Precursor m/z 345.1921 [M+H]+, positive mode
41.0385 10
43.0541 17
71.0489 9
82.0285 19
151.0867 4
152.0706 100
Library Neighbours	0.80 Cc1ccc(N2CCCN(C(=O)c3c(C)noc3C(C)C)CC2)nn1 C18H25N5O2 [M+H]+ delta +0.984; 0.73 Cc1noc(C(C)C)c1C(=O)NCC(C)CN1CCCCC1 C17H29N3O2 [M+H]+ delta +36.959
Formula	C18H24N4O3
Fragments	152.0706 C8H10NO2+; 82.0285 C4H4NO+; 43.0541 C3H7+
Groups	amide, methoxy, pyridine, piperazine
Smiles	O(C)c1ccnc(N2CCN(C(=O)c3c(C)noc3C(C)C)CC2)c1
Instrument	Orbitrap ID-X
Collision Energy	NCE 45%
